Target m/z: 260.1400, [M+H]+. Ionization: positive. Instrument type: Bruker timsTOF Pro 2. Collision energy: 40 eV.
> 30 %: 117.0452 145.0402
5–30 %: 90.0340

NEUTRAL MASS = 259.1321
FORMULA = C14H17N3O2
SMILES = COCCN(C(=O)c1cn2ccccc2n1)C1CC1
